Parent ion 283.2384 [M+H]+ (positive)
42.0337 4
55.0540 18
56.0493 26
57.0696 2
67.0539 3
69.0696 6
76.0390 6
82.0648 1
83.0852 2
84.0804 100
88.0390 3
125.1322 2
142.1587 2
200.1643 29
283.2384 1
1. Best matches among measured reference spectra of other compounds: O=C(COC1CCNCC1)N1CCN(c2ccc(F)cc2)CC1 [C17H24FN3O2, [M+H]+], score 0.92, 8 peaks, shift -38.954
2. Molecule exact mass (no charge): 282.2307
3. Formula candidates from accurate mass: C16H30N2O2 (+1.4 ppm)
4. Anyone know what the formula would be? C16H30N2O2
5. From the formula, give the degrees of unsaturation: 3
6. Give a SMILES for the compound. CC1(C)CCC(C)(C)N(C(=O)COC2CCNCC2)C1
7. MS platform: Orbitrap ID-X
8. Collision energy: 45% (normalized)
